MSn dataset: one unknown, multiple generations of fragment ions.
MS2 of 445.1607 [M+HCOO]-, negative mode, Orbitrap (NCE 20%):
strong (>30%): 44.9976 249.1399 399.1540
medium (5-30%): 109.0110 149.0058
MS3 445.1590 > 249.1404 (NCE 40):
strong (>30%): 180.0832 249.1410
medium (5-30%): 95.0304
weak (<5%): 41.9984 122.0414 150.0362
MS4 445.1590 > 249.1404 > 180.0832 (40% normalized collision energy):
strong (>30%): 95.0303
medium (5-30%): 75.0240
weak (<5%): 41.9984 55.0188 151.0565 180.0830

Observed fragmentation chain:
C23H26FN2O4S- -(C9H8O3S)-> C14H18FN2O- -(C4H7N)-> C10H11FNO-
1. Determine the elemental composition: C22H25FN2O2S
2. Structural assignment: CC1(C(=O)NCc2cccc(F)c2)CCCN(C(=O)CSc2ccccc2)C1
3. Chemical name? N-[(3-FLUOROPHENYL)METHYL]-3-METHYL-1-[2-(PHENYLSULFANYL)ACETYL]PIPERIDINE-3-CARBOXAMIDE
